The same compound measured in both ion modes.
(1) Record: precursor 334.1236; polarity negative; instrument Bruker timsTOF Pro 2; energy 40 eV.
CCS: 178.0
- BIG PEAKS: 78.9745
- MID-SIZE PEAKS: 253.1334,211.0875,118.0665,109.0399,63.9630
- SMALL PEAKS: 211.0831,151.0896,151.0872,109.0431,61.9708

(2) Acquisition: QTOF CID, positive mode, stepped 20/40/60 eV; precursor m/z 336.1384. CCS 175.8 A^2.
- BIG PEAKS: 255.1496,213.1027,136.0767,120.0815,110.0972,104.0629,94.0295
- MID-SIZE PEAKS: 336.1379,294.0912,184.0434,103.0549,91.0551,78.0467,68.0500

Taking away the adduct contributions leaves 335.1309 from 334.1236 as [M-H]-; 335.1311 from 336.1384 as [M+H]+.
formula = C16H21N3O3S
fragments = from the [M+H]+ precursor, 255.1496 C16H19N2O+; 136.0767 C8H10NO+; 110.0972 C7H12N+; 104.0629 C8H8+; 94.0295 C5H4NO+
smiles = CC(C)n1cccc1C(=O)NCc1ccc(CS(N)(=O)=O)cc1
